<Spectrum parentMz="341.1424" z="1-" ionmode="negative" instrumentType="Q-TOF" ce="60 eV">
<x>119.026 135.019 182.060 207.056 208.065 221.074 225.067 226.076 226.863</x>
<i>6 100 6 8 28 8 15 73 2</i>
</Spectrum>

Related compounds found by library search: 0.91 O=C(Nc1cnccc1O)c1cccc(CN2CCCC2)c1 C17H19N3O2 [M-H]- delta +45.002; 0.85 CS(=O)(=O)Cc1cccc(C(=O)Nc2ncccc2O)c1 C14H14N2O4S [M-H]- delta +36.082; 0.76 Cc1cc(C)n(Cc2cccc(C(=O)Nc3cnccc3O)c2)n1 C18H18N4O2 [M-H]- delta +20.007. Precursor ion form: [M-H]-. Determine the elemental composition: C18H19FN4O2. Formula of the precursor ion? C18H18FN4O2-. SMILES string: c1(C2C(CNC(=O)c3ccncc3F)CC(=O)N2CC)cccnc1.
